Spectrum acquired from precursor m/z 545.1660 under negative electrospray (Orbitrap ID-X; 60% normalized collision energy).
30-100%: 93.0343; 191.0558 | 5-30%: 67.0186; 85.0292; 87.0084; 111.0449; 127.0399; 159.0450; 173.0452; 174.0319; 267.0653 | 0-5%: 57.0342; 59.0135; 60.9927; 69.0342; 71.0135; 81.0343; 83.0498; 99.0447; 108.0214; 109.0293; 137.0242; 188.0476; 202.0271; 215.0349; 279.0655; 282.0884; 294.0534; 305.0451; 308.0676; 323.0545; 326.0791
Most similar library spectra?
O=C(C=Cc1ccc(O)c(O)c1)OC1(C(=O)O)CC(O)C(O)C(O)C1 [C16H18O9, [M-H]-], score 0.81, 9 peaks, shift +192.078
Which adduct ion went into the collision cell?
[M-H]-
Which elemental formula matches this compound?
C27H30O12
Can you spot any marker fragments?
191.0558 = quinate; 59.0135 = acetate or sugar cross-ring ion
Molecule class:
Phenylpropanoids and polyketides > 2-arylbenzofuran flavonoids
What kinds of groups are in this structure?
carboxylic acid; ester; phenol; alcohol; methoxy; benzene ring
Give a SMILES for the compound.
COc1cc(C2Oc3c(OC)cc(C=CC(=O)OC4CC(O)(C(=O)O)CC(O)C4O)cc3C2CO)ccc1O
